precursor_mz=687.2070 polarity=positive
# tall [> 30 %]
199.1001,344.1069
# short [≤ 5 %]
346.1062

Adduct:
[2M+H]+
State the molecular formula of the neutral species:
C17H17N3O3S
MS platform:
Bruker timsTOF Pro 2
Energy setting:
20/40/60 eV combined
CCS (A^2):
250.1
